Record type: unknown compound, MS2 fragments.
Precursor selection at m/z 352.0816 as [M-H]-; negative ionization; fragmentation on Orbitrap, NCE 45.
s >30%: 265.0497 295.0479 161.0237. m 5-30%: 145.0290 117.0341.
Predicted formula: C19H15NO6
What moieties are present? ketone; nitro; benzene ring
Structure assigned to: Acenocoumarol
Translate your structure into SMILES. CC(=O)CC(c1ccc([N+](=O)[O-])cc1)c1c(O)c2ccccc2oc1=O
